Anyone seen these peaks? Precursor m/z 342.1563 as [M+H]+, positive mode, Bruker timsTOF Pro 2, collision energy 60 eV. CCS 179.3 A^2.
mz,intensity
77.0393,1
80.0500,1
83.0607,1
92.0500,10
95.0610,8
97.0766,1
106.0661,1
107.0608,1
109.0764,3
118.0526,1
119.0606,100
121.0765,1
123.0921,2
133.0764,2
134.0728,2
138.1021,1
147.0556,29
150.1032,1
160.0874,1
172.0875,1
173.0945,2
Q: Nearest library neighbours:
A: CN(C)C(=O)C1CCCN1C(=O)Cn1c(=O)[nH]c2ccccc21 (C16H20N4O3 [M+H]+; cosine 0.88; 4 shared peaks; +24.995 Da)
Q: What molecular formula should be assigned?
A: C17H19N5O3
Q: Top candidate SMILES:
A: Cn1nccc1C1OCCC1NC(=O)Cn1c(=O)[nH]c2ccccc21
Q: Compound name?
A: N-[(2S,3S)-2-(1-methyl-1H-pyrazol-5-yl)oxolan-3-yl]-2-(2-oxo-2,3-dihydro-1H-1,3-benzodiazol-1-yl)acetamide
